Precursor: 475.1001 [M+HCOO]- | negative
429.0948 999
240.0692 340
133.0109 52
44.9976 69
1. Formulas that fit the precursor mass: C21H22N2O4S2 (-0.5 ppm), C17H25ClF2O6S (-2.2 ppm), C19H13F3N6O3 (+4.1 ppm); 149 CHNOPSFCl formulas within 5 ppm
2. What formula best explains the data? C21H22N2O4S2
3. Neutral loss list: CH2O2 (formic acid from the adduct) to 429.0948
4. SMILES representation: O=C(NCCc1ccc(S(=O)(=O)N2CCOCC2)cc1)c1cc2ccccc2s1
5. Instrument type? Orbitrap ID-X
6. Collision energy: 20% (normalized)
